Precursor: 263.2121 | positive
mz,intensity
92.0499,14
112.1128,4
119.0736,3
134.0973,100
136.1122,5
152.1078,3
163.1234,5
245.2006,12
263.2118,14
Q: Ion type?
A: [M+H]+
Q: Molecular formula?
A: C16H26N2O
Q: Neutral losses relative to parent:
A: H2O (water) to 245.2006
Q: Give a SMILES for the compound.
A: CCCC(NCC1(O)CCCC1C)c1cccnc1
Q: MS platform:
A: Bruker timsTOF Pro 2
Q: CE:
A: 20 eV
Q: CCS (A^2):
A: 168.0
